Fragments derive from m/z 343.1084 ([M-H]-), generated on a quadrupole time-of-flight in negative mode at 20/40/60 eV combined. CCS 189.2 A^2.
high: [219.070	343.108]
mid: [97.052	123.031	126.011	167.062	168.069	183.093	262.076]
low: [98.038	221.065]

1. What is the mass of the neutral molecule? 344.1152
2. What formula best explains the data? C16H17ClN6O
3. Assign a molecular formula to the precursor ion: C16H16ClN6O-
4. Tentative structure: CC(C)c1c(C(=O)NCc2nnc[nH]2)cnn1-c1ccccc1Cl
5. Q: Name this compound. 1-(2-chlorophenyl)-5-(propan-2-yl)-N-[(4H-1,2,4-triazol-3-yl)methyl]-1H-pyrazole-4-carboxamide
